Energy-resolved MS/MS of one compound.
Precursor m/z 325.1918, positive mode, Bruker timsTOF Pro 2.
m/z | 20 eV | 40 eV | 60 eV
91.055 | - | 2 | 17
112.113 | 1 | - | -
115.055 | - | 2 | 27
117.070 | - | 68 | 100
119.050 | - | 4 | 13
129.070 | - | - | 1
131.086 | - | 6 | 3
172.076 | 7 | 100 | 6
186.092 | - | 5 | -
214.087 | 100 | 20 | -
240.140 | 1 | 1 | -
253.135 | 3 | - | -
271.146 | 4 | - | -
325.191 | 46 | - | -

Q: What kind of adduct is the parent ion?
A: [M+H]+
Q: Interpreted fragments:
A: 214.087 C13H12NO2+; 172.076 C11H10NO+; 119.050 C8H7O+; 91.055 C7H7+
Q: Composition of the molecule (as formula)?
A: C20H24N2O2
Q: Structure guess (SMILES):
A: Cc1ccc(-c2cnc(CCC(=O)N(CC3CC3)C3CC3)o2)cc1
Q: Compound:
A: N-cyclopropyl-N-(cyclopropylmethyl)-3-[5-(4-methylphenyl)-1,3-oxazol-2-yl]propanamide
